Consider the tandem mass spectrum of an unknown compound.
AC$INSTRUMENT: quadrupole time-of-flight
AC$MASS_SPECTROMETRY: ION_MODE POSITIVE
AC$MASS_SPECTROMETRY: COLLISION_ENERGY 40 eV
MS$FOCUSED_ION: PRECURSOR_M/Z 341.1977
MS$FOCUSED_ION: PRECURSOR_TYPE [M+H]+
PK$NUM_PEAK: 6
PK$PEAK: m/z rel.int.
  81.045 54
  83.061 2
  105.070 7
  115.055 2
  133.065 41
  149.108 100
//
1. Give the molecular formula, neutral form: C19H24N4O2
2. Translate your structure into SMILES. O=C(NCc1ccn(C2CCCC2)n1)NC1c2ccccc2CC1O
3. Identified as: 1-[(1-cyclopentyl-1H-pyrazol-3-yl)methyl]-3-(2-hydroxy-2,3-dihydro-1H-inden-1-yl)urea
